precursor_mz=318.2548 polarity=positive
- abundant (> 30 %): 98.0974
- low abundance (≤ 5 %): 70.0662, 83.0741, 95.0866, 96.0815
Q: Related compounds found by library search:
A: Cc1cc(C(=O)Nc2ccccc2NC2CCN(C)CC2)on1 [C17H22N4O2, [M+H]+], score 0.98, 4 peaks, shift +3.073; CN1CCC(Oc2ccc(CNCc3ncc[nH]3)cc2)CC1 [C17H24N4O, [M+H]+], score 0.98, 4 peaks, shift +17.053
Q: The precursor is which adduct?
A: [M+H]+
Q: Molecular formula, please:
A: C19H31N3O
Q: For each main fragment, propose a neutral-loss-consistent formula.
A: 98.0974 C6H12N+, 96.0815 C6H10N+, 70.0662 C4H8N+
Q: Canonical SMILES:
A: c1cccc(NC2CCN(C)CC2)c1NC(=O)CC(C)C(C)C
Q: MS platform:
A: Bruker timsTOF Pro 2
Q: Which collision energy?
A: 40 eV
Q: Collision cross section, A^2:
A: 179.4
